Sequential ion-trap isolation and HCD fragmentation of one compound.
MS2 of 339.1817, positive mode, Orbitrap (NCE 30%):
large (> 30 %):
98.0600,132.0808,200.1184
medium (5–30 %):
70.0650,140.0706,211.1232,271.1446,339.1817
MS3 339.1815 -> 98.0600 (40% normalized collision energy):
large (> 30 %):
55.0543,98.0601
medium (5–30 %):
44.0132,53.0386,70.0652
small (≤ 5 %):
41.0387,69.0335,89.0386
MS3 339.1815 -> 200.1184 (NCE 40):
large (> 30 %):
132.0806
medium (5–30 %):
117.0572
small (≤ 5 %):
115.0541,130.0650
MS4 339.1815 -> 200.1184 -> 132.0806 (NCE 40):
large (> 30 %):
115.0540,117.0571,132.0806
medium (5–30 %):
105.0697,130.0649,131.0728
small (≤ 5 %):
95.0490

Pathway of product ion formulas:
C19H23N4O2+ -(C14H15N3O)-> C5H8NO+
C19H23N4O2+ -(C7H9NO2)-> C12H14N3+ -(C3H4N2)-> C9H10N+
{"adduct": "[M+H]+", "formula": "C19H22N4O2", "smiles": "CC(=O)N1CCC(C(=O)N2CC(n3cccn3)Cc3ccccc32)C1"}
